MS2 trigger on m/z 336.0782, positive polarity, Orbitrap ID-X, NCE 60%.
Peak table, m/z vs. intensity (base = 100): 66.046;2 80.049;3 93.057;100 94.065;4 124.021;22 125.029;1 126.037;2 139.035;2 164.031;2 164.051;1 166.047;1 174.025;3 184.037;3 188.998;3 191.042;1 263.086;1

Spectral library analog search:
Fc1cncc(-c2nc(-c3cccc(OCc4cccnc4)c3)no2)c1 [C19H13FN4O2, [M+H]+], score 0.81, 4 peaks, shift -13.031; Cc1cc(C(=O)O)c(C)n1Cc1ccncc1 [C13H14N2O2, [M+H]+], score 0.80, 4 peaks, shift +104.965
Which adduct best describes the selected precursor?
[M+H]+
Molecular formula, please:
C16H12F3N3S
